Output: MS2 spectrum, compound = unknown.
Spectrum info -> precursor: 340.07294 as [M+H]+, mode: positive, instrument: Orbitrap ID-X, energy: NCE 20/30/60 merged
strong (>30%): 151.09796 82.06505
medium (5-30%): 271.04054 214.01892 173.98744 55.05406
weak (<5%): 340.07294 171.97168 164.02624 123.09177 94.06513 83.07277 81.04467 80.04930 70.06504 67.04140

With [M+H]+ as the ion type, we get M = 340.07294 - 1.0073 = 339.0657.
51 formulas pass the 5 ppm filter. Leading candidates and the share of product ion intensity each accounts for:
C9H12ClF2N7O3 -0.5 ppm, 100%
C14H15Cl2N5O +0.9 ppm, 100%
C13H15ClN5O2P +1.4 ppm, 100%
C12H11ClFN7O2 +2.9 ppm, 100%
C11H14N7O2PS -3.1 ppm, 100%
Coverage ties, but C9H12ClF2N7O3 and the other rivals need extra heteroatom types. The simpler C14H15Cl2N5O is right (+0.9 ppm; RDBE 9).
Here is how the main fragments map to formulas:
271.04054 C12H13Cl2N2O+, loss of C2H3N3
173.98744 C7H6Cl2N+, loss of C7H10N4O
171.97168 C7H4Cl2N+, loss of C7H12N4O
151.09796 C7H11N4+, loss of C7H5Cl2NO
82.06505 C5H8N+, loss of C9H8Cl2N4O
81.04467 C4H5N2+, loss of C10H11Cl2N3O
80.04930 C5H6N+, loss of C9H10Cl2N4O
70.06504 C4H8N+, loss of C10H8Cl2N4O; pyrrolinium (proline/pyrrolidine immonium)
55.05406 C4H7+, loss of C10H9Cl2N5O
Substructures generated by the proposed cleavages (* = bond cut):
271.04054 *C1CCN(CC(=O)Nc2ccc(Cl)cc2Cl)C1
151.09796 *CN1CCC(n2ccnn2)C1
82.06505 *CN1CCC(*)C1
80.04930 *CN1CCC(*)C1
The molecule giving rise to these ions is Clc1cc(Cl)ccc1NC(=O)CN1CCC(n2ccnn2)C1 (C14H15Cl2N5O).
